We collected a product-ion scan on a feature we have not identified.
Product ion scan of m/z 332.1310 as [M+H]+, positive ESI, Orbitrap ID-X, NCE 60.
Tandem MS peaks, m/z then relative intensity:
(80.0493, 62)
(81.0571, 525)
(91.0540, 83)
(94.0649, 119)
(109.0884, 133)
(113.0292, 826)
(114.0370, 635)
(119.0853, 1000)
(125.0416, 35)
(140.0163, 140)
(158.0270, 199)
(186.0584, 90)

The [M+H]+ assignment implies a neutral mass of 332.1310 - 1.0073 = 331.1237 Da.
28 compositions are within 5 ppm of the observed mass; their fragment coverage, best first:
C13H22ClN5OS +1.1 ppm, 100%
C18H21NO3S -1.5 ppm, 100%
C12H22N5O2PS +1.6 ppm, 100%
C11H18FN7O2S +3.2 ppm, 100%
Candidate C18H21NO3S preferred (-1.5 ppm, RDBE 9); candidates such as C13H22ClN5OS achieve the same coverage only with more heteroatom kinds.
Here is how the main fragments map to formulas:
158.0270 C6H8NO2S+, loss of C12H14O
140.0163 C6H6NOS+, loss of C12H16O2
119.0853 C9H11+, loss of C9H11NO3S
114.0370 C5H8NS+, loss of C13H14O3
113.0292 C5H7NS+, loss of C13H15O3
Rough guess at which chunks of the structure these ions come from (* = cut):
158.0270 *Nc1cc(C)c(C(=O)O*)s1
119.0853 *Cc1ccc(C)c(C)c1
114.0370 *Nc1cc(C)c(*)s1
113.0292 *Nc1cc(C)c(*)s1
The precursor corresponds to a C18H21NO3S species with structure CCOC(=O)c1sc(NC(=O)Cc2ccc(C)c(C)c2)cc1C.
